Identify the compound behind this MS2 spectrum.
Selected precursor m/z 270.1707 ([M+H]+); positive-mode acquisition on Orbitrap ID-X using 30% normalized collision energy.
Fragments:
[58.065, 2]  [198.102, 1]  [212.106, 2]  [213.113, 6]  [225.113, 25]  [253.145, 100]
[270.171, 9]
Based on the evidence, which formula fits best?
C15H19N5
Canonical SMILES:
c12ncc(C)n1c1cc(C)ccc1nc2NCCCN
